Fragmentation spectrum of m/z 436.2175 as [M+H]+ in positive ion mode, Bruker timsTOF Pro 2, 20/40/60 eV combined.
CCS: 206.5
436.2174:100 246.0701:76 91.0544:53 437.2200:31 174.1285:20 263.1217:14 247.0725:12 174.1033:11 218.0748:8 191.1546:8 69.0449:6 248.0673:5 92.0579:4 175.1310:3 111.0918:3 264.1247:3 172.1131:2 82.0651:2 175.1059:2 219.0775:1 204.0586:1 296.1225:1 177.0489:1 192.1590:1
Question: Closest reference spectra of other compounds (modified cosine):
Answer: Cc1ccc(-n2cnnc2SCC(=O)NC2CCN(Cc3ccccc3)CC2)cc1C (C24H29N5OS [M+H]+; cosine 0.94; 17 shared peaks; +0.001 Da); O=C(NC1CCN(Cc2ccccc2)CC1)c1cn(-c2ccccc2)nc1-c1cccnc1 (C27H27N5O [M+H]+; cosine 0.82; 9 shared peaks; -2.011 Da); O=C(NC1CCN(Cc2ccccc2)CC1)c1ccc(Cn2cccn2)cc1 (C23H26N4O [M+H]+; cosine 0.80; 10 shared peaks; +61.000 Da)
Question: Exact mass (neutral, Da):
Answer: 435.2093
Question: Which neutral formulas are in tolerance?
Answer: C24H29N5OS (+2.2 ppm), C20H35ClFN3O2S (-4.7 ppm), C18H34ClN5O3S (+7.2 ppm); 122 CHNOPSFCl formulas within 10 ppm
Question: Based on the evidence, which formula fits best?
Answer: C24H29N5OS
Question: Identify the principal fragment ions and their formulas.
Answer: 263.1217 C14H19N2OS+, 246.0701 C12H12N3OS+, 218.0748 C11H12N3S+, 191.1546 C12H19N2+, 174.1285 C12H16N+, 174.1033 C10H12N3+, 111.0918 C6H11N2+, 91.0544 C7H7+
Question: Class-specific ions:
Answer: 91.0544 = benzyl/tropylium
Question: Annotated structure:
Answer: Cc1ccc(-n2c(C)nnc2SCC(=O)NC2CCN(Cc3ccccc3)CC2)cc1
